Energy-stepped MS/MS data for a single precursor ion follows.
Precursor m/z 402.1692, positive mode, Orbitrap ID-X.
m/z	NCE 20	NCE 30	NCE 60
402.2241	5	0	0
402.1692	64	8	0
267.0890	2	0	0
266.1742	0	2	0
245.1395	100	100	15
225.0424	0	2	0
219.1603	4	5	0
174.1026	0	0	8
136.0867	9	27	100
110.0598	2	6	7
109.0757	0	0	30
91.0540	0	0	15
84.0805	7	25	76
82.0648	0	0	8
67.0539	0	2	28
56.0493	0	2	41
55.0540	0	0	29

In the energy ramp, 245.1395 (C13H17N4O+) starts as the base peak and 136.0867 (C7H10N3+) ends as it.
{"adduct": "[M+H]+", "formula": "C20H24ClN5O2", "smiles": "COc1ccc(Cl)cc1NC(=O)N1CCC(N(c2ccncn2)C2CC2)CC1"}
